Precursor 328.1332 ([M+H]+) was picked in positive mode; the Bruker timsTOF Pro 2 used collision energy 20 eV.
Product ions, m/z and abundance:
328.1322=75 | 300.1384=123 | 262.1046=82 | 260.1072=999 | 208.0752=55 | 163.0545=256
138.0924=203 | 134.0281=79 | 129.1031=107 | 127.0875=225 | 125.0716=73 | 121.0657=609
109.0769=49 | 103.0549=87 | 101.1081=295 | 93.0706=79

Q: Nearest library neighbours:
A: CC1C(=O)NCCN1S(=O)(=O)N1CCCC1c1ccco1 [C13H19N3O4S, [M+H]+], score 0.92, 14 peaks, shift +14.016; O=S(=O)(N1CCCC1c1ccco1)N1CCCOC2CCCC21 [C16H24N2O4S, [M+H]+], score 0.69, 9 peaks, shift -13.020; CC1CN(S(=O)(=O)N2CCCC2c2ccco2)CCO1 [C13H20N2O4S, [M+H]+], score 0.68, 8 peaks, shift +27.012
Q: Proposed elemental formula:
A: C14H21N3O4S
Q: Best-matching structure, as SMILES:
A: CCC1C(=O)NCCN1S(=O)(=O)N1CCCC1c1ccco1
Q: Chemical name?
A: 3-ethyl-4-{[2-(furan-2-yl)pyrrolidin-1-yl]sulfonyl}piperazin-2-one
